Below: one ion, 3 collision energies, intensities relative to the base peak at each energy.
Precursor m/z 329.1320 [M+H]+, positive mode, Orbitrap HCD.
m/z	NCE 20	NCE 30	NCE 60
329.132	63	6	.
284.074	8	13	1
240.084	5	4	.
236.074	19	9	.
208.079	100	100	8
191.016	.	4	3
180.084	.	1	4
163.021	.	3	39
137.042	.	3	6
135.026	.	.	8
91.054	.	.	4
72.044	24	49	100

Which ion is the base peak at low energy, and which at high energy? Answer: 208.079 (C11H14NOS+) and 72.044 (C3H6NO+), respectively.
Fragments: 284.074 C16H14NO2S+; 236.074 C12H14NO2S+; 208.079 C11H14NOS+; 163.021 C9H7OS+; 72.044 C3H6NO+
Formula: C18H20N2O2S
Smiles: CN(C)C(=O)c1cc2c(s1)CCC(C(=O)Nc1ccccc1)C2
Name: N2,N2-DIMETHYL-N5-PHENYL-4,5,6,7-TETRAHYDRO-1-BENZOTHIOPHENE-2,5-DICARBOXAMIDE
